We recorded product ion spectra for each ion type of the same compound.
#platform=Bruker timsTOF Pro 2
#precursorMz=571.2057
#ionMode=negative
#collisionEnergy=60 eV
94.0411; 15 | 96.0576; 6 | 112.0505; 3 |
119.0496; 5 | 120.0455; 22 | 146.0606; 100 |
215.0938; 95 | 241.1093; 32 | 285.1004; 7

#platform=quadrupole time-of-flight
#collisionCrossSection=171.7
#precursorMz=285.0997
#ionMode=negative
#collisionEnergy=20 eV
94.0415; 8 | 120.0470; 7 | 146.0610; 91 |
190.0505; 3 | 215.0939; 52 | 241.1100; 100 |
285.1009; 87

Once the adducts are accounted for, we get 286.1065 from 571.2057 as [2M-H]-, 286.1070 from 285.0997 as [M-H]-.
Formula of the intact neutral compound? C14H14N4O3. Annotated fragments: from the [M-H]- precursor, 241.1100 C13H13N4O-; 215.0939 C11H11N4O-; 146.0610 C9H8NO-; 120.0470 C7H6NO-; 94.0415 C4H4N3-. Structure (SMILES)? Cc1nnc2n1CCN(C(=O)c1cccc(C(=O)O)c1)C2. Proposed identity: 3-{3-methyl-5H,6H,7H,8H-[1,2,4]triazolo[4,3-a]pyrazine-7-carbonyl}benzoic acid.
